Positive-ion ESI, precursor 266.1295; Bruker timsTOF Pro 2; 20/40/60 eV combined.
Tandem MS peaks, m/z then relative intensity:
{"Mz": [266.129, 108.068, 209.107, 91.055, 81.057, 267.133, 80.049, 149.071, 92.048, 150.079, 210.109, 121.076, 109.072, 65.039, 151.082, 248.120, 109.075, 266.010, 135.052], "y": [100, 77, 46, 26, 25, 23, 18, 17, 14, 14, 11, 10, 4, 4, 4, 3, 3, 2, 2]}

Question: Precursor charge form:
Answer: [M+H-H2O]+
Question: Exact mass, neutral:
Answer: 283.1321
Question: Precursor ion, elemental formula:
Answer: C16H16N3O+
Question: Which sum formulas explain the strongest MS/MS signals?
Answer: 150.079 C8H10N2O+; 149.071 C8H9N2O+; 121.076 C7H9N2+; 108.068 C6H8N2+; 92.048 C6H6N+; 91.055 C7H7+; 80.049 C5H6N+
Question: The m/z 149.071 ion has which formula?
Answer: C8H9N2O+
Question: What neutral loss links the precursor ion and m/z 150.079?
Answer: C8H6N
Question: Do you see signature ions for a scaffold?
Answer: 91.055 = benzyl/tropylium
Question: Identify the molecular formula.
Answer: C16H17N3O2
Question: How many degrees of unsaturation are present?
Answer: 10
Question: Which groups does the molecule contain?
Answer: amide, benzene ring, pyridine
Question: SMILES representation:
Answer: c1ccccc1CC(=O)NCC(=O)Nc1cc(C)ccn1
